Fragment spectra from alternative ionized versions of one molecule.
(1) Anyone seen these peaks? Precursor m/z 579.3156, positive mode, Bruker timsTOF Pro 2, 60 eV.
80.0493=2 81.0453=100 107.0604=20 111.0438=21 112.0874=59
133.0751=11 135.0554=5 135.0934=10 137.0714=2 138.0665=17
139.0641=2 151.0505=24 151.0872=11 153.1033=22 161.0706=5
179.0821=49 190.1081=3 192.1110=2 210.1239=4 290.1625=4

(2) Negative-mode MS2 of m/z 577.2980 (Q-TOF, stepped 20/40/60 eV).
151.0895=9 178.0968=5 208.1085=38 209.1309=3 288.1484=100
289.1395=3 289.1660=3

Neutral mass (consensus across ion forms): 289.1542 from 579.3156 as [2M+H]+, 289.1526 from 577.2980 as [2M-H]-
FORMULA	C14H19N5O2
FRAGMENTS	from the [2M+H]+ precursor, 179.0821 C9H11N2O2+; 153.1033 C8H13N2O+; 151.0505 C7H7N2O2+; 112.0874 C5H10N3+; 81.0453 C4H5N2+
SMILES	CN(Cc1cc[nH]n1)C(=O)C1CCCOC1c1cn[nH]c1
